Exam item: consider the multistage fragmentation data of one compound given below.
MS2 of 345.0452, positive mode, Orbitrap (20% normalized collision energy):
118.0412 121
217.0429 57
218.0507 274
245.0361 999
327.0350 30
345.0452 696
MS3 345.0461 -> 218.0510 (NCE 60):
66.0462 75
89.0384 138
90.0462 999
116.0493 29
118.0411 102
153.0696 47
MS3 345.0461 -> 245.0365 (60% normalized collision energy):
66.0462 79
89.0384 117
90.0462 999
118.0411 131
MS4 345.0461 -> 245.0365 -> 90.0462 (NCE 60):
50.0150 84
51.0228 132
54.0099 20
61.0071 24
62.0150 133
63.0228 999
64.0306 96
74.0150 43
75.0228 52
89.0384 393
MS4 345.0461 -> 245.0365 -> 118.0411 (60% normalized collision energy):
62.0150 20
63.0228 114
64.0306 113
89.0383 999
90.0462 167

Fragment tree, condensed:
C17H14ClN2O2S+ -(C6H4ClO)-> C11H10N2OS+
C17H14ClN2O2S+ -(C3H4N2S)-> C14H10ClO2+ -(C7H4ClO2)-> C7H6+
C17H14ClN2O2S+ -(C3H4N2S)-> C14H10ClO2+ -(C6H4ClO)-> C8H6O+
Question: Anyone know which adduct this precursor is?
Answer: [M+H]+
Question: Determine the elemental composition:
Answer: C17H13ClN2O2S
Question: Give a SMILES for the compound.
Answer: O=C(Nc1nccs1)c1ccc(COc2ccc(Cl)cc2)cc1
